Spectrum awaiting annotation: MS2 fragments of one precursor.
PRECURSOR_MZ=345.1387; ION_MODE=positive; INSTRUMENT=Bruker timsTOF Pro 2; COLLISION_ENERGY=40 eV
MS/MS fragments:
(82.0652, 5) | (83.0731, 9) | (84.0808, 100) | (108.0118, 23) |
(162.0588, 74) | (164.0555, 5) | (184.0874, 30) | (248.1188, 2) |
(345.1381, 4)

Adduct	[M+H]+
Precursor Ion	C17H21N4O2S+
Fragments	184.0874 C11H10N3+; 162.0588 C6H12NO2S+; 108.0118 C2H6NO2S+; 84.0808 C5H10N+; 83.0731 C5H9N+; 82.0652 C5H8N+
Formula	C17H20N4O2S
Groups	nitrile, sulfonamide, benzene ring, pyridine, piperidine
Smiles	Cc1cccc2c(NC3CCCN(S(C)(=O)=O)C3)c(C#N)cnc12
